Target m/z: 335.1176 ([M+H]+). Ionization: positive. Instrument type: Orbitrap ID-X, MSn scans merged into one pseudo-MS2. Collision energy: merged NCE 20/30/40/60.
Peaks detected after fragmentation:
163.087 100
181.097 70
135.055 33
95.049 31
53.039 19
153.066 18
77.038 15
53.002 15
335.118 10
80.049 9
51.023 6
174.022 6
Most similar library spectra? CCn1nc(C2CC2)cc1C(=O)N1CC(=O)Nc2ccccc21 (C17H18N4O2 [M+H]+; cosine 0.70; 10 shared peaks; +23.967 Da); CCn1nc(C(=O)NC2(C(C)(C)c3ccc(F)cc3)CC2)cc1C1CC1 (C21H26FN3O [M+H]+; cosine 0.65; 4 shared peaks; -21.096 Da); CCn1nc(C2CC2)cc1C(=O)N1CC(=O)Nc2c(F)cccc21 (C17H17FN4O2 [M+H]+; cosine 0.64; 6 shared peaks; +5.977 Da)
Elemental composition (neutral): C15H18N4O3S
What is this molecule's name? 5-cyclopropyl-1-ethyl-N-(2-methanesulfonylpyridin-4-yl)-1H-pyrazole-3-carboxamide
SMILES: CCn1nc(C(=O)Nc2ccnc(S(C)(=O)=O)c2)cc1C1CC1
